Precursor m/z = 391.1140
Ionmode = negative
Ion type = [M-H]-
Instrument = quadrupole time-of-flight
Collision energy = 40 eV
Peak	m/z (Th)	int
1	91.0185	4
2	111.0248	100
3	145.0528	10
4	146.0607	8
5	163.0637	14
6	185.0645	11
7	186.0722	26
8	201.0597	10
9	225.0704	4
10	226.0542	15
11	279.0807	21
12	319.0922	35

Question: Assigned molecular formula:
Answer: C19H21FN2O4S
Question: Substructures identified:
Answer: amide, sulfonamide, benzene ring, aryl fluoride
Question: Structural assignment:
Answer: CC(Oc1cccc(F)c1)C(=O)Nc1ccc(S(=O)(=O)NCC2CC2)cc1
